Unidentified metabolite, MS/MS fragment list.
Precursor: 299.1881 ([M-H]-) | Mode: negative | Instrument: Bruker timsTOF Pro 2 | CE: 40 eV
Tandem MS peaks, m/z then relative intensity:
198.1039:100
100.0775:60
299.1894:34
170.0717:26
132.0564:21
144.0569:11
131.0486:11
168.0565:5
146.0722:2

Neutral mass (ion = [M-H]-): 299.1881 + 1.0073 = 300.1954 Da.
Formula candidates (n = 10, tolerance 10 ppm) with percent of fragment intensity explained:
C17H24N4O +1.2 ppm, 100%
C15H29N2O2P -4.3 ppm, 85%
C16H29ClN2O -4.9 ppm, 75%
C10H21FN10 +6.4 ppm, 57%
best_formula=C17H24N4O ppm_error=+1.2 rdbe=8
Key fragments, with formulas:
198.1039 C12H12N3-, loss of C5H11NO
170.0717 C10H8N3-, loss of C7H15NO
144.0569 C8H6N3-, loss of C9H17NO
132.0564 C7H6N3-, loss of C10H17NO
100.0775 C5H10NO-, loss of C12H13N3
Substructures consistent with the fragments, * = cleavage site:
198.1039 *C1CCCN(c2nc3ccccc3[nH]2)C1
132.0564 *N(*)c1nc2ccccc2[nH]1
100.0775 *NC(=O)C(C)(C)C
The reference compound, c1cccc2[nH]c(N3CCCC(NC(=O)C(C)(C)C)C3)nc12, has the formula C17H24N4O.
